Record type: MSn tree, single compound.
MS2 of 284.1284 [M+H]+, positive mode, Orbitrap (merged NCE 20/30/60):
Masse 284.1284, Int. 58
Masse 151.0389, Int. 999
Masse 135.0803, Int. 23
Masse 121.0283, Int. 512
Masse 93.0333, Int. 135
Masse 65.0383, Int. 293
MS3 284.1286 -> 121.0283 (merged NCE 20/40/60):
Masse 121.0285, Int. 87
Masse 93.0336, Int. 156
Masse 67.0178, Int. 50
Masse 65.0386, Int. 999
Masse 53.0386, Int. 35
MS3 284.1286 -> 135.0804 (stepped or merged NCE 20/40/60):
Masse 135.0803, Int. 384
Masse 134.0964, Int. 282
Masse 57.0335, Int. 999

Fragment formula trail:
C17H18NO3+ -(C10H13NO)-> C7H5O2+
{"formula": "C17H17NO3", "smiles": "O=C(NC1(c2ccccc2)CC1)c1occ2c1CCOC2"}
